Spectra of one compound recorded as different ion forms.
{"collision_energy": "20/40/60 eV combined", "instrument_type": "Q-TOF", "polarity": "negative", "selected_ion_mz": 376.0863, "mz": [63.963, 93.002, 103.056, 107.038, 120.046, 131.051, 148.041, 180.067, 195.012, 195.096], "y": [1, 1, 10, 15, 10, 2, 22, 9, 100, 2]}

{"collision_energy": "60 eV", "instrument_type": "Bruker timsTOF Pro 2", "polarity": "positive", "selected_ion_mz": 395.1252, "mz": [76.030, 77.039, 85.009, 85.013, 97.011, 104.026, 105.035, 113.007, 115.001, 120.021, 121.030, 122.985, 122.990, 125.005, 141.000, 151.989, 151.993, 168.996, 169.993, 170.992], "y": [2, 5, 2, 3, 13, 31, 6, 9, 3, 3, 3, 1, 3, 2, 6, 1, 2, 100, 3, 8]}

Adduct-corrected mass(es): 377.0936 from 376.0863 as [M-H]-; 377.0914 from 395.1252 as [M+NH4]+.
Formula: C18H19NO6S
MS2 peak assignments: from the [M+NH4]+ precursor, 168.996 C7H5O3S+; 141.000 C6H5O2S+; 104.026 C7H4O+; 97.011 C5H5S+; 77.039 C6H5+
Structure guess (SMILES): CCS(=O)(=O)c1ccccc1C(=O)Nc1cccc(OCC(=O)OC)c1
